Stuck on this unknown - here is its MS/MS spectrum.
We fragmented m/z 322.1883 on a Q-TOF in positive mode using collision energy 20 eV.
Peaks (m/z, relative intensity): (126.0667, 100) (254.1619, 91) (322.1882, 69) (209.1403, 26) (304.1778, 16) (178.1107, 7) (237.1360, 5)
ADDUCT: [M+H]+
FORMULA: C15H23N5O3
GROUPS: amide; lactam
SMILES: Cn1nc(CN2CCCCC(NC(=O)C3CC3)C2=O)n(C)c1=O
